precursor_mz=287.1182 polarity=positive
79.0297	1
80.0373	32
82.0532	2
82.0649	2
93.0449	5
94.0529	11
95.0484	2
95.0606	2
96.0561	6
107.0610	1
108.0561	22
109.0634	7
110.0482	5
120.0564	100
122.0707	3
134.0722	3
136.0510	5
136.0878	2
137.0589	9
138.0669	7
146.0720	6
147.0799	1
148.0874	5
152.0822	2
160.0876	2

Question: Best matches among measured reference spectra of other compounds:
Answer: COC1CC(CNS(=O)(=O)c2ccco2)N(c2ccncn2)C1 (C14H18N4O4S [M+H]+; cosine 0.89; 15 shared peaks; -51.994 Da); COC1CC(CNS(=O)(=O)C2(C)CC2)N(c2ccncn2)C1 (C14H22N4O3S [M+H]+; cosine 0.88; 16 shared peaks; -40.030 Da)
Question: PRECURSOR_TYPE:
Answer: [M+H]+
Question: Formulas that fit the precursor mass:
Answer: C13H19ClF4 (-0.8 ppm), C9H12F2N8O (+2.5 ppm), C11H18N4O3S (+3.4 ppm), C12H19N2O4P (+9.4 ppm), C11H21ClF2N2S (+9.5 ppm); 33 CHNOPSFCl formulas within 10 ppm
Question: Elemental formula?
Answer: C11H18N4O3S
Question: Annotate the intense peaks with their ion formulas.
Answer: 138.0669 C6H8N3O+; 120.0564 C6H6N3+; 108.0561 C5H6N3+; 96.0561 C4H6N3+; 80.0373 C4H4N2+
Question: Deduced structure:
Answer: COC1CC(CNS(C)(=O)=O)N(c2ccncn2)C1
Question: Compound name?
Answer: N-{[(2R,4R)-4-methoxy-1-(pyrimidin-4-yl)pyrrolidin-2-yl]methyl}methanesulfonamide
Question: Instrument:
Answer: Bruker timsTOF Pro 2
Question: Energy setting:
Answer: 60 eV
Question: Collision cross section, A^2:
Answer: 157.6
